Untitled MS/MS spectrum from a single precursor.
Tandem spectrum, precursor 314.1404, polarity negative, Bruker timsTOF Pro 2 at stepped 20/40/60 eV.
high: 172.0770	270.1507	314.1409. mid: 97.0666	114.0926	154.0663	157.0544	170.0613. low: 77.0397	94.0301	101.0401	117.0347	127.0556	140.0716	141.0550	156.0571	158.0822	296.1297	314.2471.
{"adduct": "[M-H]-", "formula": "C18H21NO4", "groups": "carboxylic acid, amide, benzene ring, furan", "smiles": "CC(C)(CC(=O)O)CC(=O)NC(c1ccccc1)c1ccco1"}
